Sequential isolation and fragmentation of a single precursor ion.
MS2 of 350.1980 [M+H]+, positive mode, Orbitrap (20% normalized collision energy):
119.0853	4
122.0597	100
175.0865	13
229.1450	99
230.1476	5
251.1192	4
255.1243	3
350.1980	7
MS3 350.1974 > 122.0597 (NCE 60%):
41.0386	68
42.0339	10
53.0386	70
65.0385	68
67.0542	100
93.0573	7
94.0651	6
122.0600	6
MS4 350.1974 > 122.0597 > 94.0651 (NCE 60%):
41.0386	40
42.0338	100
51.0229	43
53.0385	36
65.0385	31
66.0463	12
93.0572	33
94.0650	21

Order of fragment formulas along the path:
C20H24N5O+ -(C13H16N4)-> C7H8NO+ -(CO)-> C6H8N+
FORMULA: C20H23N5O
SMILES: Cc1cc(C(=O)N2CCC(c3nc(-c4ccccc4)n[nH]3)CC2)c(C)[nH]1
